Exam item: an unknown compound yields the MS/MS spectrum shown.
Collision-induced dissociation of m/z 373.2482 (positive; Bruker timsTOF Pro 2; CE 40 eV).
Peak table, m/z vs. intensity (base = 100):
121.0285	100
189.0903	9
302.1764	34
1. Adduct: [M+H]+
2. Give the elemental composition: C22H32N2O3
3. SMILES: NC1CCOC(C2CCN(C(=O)c3cccc(OC4CCCC4)c3)CC2)C1
